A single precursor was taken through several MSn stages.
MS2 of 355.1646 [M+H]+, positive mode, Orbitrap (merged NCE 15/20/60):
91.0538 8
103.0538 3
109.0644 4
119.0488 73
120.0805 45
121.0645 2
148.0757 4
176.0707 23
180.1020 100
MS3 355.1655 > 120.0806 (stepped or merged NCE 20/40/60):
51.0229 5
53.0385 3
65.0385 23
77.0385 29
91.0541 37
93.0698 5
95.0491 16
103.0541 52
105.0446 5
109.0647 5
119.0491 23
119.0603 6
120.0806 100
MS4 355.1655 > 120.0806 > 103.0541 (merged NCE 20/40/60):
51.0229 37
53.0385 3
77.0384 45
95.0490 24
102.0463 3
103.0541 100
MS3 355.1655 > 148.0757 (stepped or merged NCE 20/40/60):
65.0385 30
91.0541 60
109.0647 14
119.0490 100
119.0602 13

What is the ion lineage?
C20H23N2O4+ -(C12H13NO4)-> C8H10N+ -(H3N)-> C8H7+
C20H23N2O4+ -(C11H13NO3)-> C9H10NO+
What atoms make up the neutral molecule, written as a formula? C20H22N2O4
Structure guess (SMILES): COC(=O)C(Cc1ccccc1)NC(=O)CNC(=O)c1ccc(C)cc1
